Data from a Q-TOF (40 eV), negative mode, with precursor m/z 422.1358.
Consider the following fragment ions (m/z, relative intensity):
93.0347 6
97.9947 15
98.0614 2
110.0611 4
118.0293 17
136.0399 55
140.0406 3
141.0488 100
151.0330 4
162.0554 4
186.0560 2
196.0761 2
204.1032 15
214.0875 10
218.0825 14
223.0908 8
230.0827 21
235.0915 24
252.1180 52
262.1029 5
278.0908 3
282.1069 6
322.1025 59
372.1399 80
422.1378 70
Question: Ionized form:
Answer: [M-H]-
Question: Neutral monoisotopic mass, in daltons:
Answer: 423.1428
Question: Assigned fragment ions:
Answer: 372.1399 C19H22N3O3S-; 322.1025 C18H16N3OS-; 141.0488 C6H9N2S-
Question: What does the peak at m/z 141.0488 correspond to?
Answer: C6H9N2S-
Question: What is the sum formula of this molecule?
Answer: C20H23F2N3O3S
Question: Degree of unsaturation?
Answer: 10
Question: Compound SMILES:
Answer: CC(C)c1csc(NC(=O)C2CCCN(C(=O)c3ccccc3OC(F)F)C2)n1
